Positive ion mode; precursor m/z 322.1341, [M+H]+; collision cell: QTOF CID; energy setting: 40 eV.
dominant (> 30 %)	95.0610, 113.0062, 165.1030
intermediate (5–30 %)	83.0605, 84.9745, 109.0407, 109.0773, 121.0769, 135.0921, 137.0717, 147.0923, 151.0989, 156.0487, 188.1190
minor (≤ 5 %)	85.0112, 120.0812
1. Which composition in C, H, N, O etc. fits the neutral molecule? C14H19N5O2S
2. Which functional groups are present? amide; pyrazole
3. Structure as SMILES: CCc1nnsc1C(=O)NC1CCCOC1c1cnn(C)c1
